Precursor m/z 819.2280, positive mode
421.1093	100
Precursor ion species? [2M+Na]+. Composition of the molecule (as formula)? C20H16F2N4O3. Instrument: Bruker timsTOF Pro 2. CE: 60 eV. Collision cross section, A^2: 264.5.
